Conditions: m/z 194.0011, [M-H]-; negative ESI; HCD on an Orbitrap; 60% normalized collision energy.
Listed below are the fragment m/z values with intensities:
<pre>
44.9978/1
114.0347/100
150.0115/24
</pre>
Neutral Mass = 195.0087
Formula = C9H6ClNO2
Precursor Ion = C9H5ClNO2-
Fragments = 150.0115 C8H5ClN-; 114.0347 C8H4N-
Neutral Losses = CO2 (carbon dioxide) to 150.0115
Rdbe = 7
Smiles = O=C(O)c1cc2cc(Cl)ccc2[nH]1
Name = 5-Chloroindole-2-carboxylic acid
